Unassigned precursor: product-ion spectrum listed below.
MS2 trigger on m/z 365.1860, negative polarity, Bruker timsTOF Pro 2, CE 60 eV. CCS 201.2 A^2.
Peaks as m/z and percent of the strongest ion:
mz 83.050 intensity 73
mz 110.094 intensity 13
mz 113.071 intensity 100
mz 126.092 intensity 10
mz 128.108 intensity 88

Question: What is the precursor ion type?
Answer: [M+HCOO]-
Question: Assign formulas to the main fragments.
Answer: 128.108 C7H14NO-, 113.071 C5H9N2O-, 83.050 C5H7O-
Question: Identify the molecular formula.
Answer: C18H25FN2O2
Question: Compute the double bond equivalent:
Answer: 7
Question: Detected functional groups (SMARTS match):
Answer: alcohol; urea; benzene ring; aryl fluoride
Question: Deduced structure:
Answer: CN(CC1(O)CCCC1)C(=O)NC1CC(c2ccc(F)cc2)C1
Question: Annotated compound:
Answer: 1-[(1-hydroxycyclopentyl)methyl]-1-methyl-3-[(1r,3r)-3-(4-fluorophenyl)cyclobutyl]urea
